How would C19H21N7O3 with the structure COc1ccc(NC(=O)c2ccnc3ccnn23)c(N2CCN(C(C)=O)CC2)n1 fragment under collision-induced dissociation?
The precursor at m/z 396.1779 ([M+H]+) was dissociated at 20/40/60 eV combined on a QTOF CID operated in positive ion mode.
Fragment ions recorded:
Abundant [> 30 %]: 192.078 [C9H10N3O2+], 396.180 [C19H22N7O3+] | Less abundant [5–30 %]: 150.067 [C7H8N3O+], 177.054, 293.116 [C15H13N6O+], 311.126 [C15H15N6O2+], 354.168 [C17H20N7O2+]
CCS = 195.5
